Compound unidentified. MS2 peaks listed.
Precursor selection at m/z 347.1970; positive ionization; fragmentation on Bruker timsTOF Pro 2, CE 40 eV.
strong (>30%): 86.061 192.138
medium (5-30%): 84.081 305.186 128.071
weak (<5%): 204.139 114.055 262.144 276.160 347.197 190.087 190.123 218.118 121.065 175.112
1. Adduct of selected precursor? [M+H]+
2. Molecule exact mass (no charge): 346.1893
3. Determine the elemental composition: C19H26N2O4
4. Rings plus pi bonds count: 8
5. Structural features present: amide, methoxy, benzene ring, piperidine, morpholine
6. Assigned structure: COc1ccc(C2CCN(C(=O)C3CN(C(C)=O)CCO3)CC2)cc1
